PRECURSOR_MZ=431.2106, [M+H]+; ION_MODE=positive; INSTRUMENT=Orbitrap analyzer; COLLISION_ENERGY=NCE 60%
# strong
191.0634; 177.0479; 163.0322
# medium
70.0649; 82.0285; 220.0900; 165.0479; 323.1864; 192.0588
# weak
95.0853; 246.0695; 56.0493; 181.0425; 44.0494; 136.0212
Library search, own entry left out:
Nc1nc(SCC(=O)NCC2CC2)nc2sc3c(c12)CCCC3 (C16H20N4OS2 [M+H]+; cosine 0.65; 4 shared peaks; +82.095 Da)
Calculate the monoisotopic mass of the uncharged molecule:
430.2039
Molecular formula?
C22H30N4O3S
Give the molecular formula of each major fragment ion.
220.0900 C11H14N3S+, 192.0588 C9H10N3S+, 191.0634 C10H11N2S+, 177.0479 C9H9N2S+, 165.0479 C8H9N2S+, 163.0322 C8H7N2S+, 82.0285 C4H4NO+, 70.0649 C4H8N+
Structure, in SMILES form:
CCOC(=O)C1CCC(CNC(=O)N2CCCn3nc(-c4cccs4)cc3C2)CC1
